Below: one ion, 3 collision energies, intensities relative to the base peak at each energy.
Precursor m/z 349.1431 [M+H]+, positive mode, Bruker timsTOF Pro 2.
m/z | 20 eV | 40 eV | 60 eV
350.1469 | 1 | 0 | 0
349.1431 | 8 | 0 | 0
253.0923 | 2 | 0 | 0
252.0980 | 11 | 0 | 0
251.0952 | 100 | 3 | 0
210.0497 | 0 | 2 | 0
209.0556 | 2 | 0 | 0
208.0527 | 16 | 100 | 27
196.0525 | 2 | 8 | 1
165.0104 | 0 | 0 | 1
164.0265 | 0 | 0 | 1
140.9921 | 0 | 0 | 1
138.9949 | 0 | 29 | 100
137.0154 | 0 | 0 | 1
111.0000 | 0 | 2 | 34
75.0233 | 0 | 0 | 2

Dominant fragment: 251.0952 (C13H16ClN2O+) at low energy, 138.9949 (C7H4ClO+) at high energy.
{"fragments": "251.0952 C13H16ClN2O+; 208.0527 C11H11ClNO+; 138.9949 C7H4ClO+; 111.0000 C6H4Cl+", "formula": "C17H21ClN4O2", "smiles": "CCc1nnc(CN2CCCN(C(=O)c3ccc(Cl)cc3)CC2)o1"}
